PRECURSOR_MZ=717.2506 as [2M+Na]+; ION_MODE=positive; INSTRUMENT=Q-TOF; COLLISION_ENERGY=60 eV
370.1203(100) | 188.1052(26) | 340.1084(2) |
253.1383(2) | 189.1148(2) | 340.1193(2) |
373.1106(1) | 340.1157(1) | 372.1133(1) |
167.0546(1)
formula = C17H21N3O3S
fragments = 188.1052 C10H15NNaO+
groups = urea; furan; thiazole
smiles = O=C(Nc1nc2c(s1)COCC2)N1CCCCCC1c1ccco1
